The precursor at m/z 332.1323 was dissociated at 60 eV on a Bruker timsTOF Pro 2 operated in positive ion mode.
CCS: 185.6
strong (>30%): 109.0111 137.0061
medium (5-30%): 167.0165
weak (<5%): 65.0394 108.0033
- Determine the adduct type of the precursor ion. [M+H]+
- So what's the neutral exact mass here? 331.1242
- Fragment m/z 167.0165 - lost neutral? C10H15NO
- Candidate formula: C18H21NO3S
- Sum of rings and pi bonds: 9
- Connectivity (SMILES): c1(OC(C)CNC(=O)c2cc3c(s2)CCOC3)cccc(C)c1
- Which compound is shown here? N-[2-(3-methylphenoxy)propyl]-4H,6H,7H-thieno[3,2-c]pyran-2-carboxamide
